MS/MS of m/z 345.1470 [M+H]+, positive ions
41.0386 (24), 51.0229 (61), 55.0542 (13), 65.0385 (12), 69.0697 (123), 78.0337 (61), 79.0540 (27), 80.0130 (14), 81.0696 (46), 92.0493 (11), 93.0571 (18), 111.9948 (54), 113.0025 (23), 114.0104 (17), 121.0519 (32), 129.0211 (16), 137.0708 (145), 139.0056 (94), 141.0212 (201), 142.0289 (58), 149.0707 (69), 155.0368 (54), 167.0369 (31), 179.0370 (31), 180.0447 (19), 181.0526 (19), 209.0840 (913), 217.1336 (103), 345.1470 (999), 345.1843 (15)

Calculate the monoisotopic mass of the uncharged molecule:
344.1404
Which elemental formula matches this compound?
C18H21ClN4O
Candidate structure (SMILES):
O=c1ccc(C2CC2)nn1CC1CCN(c2ccncc2Cl)CC1
Which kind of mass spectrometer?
Orbitrap ID-X, MSn scans merged into one pseudo-MS2
Collision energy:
NCE 20/40/45/60 merged
